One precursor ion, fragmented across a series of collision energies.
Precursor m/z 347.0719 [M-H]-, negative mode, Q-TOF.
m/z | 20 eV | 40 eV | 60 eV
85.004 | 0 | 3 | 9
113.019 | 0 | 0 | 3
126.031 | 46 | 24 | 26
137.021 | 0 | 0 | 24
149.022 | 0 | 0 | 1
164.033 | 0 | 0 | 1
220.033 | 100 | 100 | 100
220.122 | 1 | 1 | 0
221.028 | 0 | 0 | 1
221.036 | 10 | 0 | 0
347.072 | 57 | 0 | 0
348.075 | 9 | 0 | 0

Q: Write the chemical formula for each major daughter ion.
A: 220.033 C10H4F2N3O-, 126.031 C4H4N3O2-
Q: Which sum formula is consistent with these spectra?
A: C14H10F2N6O3
Q: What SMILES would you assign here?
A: Cc1[nH]nc(C(=O)Nc2cc(-c3cccc(F)c3F)n[nH]2)c1[N+](=O)[O-]
